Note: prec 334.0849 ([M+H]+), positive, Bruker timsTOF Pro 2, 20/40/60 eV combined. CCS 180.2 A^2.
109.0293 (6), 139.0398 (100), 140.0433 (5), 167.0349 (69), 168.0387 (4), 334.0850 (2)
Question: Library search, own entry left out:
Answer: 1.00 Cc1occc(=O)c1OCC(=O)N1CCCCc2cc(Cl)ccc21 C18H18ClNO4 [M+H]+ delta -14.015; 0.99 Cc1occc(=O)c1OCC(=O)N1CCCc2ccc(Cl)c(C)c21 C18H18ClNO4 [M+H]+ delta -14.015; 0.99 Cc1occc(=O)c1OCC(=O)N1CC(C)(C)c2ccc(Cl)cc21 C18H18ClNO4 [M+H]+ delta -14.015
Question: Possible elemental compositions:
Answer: C17H16ClNO4 (+2.5 ppm), C12H16FN3O5S (-5.5 ppm), C11H16F4NO4P (+7.0 ppm); 79 CHNOPSFCl formulas within 10 ppm
Question: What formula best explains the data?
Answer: C17H16ClNO4
Question: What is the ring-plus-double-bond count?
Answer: 10
Question: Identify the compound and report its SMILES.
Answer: Cc1occc(=O)c1OCC(=O)N1CC(c2cccc(Cl)c2)C1
